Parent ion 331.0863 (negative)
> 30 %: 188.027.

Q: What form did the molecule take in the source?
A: [M-H]-
Q: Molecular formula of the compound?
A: C17H17ClN2O3
Q: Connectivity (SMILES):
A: O=C(NCC1COCCO1)c1cncc(-c2ccc(Cl)cc2)c1
Q: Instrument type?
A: Bruker timsTOF Pro 2
Q: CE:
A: 40 eV
Q: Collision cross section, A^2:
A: 186.5
